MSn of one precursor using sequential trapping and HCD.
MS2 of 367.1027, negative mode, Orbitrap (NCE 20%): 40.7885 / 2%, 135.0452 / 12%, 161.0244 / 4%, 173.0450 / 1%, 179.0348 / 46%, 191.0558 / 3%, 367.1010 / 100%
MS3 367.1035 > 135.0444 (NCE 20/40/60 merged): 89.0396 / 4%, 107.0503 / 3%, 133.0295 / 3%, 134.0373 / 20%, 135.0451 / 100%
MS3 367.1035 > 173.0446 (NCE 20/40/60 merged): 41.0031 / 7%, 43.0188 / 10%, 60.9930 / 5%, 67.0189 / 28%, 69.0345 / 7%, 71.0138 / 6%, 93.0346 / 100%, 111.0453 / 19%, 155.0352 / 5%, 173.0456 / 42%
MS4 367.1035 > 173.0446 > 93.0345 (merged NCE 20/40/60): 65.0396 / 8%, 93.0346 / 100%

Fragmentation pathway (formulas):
C17H19O9- -(C9H12O7)-> C8H7O2-
C17H19O9- -(C10H10O4)-> C7H9O5- -(CH4O4)-> C6H5O-
What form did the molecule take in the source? [M-H]-
From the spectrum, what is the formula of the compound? C17H20O9
Identity: Methyl chlorogenate
Best-matching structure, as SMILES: O=C(OC)C1(O)CC(O)C(O)C(OC(=O)C=Cc2ccc(O)c(O)c2)C1
Reported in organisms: Sinoadina racemosa, Chimarrhis turbinata and others
